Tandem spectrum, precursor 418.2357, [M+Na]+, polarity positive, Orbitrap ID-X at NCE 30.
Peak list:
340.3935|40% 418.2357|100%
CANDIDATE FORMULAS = C25H33NO3 (+1.1 ppm), C17H37N3O5S (+2.8 ppm), C15H34FN7O2S (-3.5 ppm), C19H35F2NO5 (-4.7 ppm); 19 CHNOPSFCl formulas within 5 ppm
FORMULA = C25H33NO3
